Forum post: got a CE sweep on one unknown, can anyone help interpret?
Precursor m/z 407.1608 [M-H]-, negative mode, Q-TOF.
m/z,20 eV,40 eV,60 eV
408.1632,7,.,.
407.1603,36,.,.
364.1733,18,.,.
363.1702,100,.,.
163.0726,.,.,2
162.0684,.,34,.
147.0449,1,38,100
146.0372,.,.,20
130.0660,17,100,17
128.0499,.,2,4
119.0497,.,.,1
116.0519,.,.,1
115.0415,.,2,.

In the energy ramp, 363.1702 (C22H23N2O3-) starts as the base peak and 147.0449 (C9H7O2-) ends as it.
formula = C23H24N2O5
smiles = c1cccc2c1cc(C(=O)N1CCc3cc(OC)c(OC)cc3C1CC(=O)O)n2C
